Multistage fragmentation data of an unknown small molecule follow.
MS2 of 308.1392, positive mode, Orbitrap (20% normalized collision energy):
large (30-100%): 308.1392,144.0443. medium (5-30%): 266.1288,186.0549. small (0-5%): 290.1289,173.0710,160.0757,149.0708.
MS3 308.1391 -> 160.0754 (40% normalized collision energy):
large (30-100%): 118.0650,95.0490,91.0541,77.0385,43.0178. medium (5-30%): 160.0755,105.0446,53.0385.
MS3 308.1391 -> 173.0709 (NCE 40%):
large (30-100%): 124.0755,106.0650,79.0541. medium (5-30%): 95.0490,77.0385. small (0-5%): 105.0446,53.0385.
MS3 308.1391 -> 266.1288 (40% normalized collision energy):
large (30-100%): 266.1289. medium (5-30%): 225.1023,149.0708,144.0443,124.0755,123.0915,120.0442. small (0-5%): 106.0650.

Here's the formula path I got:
C18H18N3O2+ -(C8H8N2O)-> C10H10NO+
C18H18N3O2+ -(C8H9NO)-> C10H9N2O+
C18H18N3O2+ -(C2H2O)-> C16H16N3O+
{"adduct": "[M+H]+", "formula": "C18H17N3O2", "smiles": "Cc1cc(C)nc(NC(=O)c2c(-c3ccccc3)noc2C)c1", "name": "N-(4,6-dimethylpyridin-2-yl)-5-methyl-3-phenyl-1,2-oxazole-4-carboxamide"}
